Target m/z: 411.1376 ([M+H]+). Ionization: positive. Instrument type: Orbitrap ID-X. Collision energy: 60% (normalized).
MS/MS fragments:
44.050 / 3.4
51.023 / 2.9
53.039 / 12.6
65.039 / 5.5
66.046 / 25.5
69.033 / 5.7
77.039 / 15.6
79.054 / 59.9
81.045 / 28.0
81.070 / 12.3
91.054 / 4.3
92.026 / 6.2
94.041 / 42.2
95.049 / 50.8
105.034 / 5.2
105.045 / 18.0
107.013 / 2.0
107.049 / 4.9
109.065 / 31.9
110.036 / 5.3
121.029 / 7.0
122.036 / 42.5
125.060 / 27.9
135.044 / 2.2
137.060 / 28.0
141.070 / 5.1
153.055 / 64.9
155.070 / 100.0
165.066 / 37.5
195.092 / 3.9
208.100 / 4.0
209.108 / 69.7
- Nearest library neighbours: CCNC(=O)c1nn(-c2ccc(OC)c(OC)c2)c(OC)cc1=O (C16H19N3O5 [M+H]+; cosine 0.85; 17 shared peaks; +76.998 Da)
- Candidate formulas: C22H22N2O4S (+0.7 ppm), C10H22F3N6O6P (+3.1 ppm), C13H28ClFN2O7S (+3.3 ppm); 100 CHNOPSFCl formulas within 5 ppm
- Formula: C22H22N2O4S
- Which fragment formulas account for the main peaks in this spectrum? 209.108 C14H13N2+; 95.049 C6H7O+; 79.054 C6H7+
- What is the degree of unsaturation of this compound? 13
- Please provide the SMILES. COc1ccc(S(=O)(=O)N2CCN=C2Cc2cccc3ccccc23)cc1OC
